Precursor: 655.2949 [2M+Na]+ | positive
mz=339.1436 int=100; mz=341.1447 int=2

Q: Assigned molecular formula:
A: C16H20N4O3
Q: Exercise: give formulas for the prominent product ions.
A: 339.1436 C16H20N4NaO3+
Q: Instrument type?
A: Bruker timsTOF Pro 2
Q: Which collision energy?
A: 20/40/60 eV combined
Q: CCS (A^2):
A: 260.6
